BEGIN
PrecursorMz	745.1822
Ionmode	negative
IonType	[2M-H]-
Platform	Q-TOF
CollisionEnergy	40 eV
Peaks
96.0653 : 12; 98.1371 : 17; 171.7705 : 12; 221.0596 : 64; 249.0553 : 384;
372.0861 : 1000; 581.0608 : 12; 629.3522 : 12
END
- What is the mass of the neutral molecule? 373.0950
- what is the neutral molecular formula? C22H15NO5
- Fragment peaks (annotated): 372.0861 C22H14NO5-, 249.0553 C16H9O3-, 221.0596 C15H9O2-
- Structure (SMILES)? c12c(oc3ccccc3c1=O)C(=O)N(Cc1ccco1)C2c1ccc(O)cc1
